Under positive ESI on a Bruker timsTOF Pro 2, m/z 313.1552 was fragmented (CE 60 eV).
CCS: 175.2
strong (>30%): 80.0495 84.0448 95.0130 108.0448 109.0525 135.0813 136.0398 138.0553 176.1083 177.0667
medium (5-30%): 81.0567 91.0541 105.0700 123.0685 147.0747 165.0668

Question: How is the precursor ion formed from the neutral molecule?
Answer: [M+H]+
Question: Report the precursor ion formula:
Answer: C18H21N2O3+
Question: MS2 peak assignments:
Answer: 136.0398 C7H6NO2+; 109.0525 C6H7NO+; 108.0448 C6H6NO+
Question: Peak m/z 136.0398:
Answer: C7H6NO2+
Question: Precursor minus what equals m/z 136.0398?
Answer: C11H15NO
Question: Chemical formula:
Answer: C18H20N2O3
Question: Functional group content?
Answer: amide, methoxy, benzene ring, pyridine
Question: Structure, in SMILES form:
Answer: COc1ccc2c(c1)CCCN(C(=O)c1ccc(=O)n(C)c1)C2
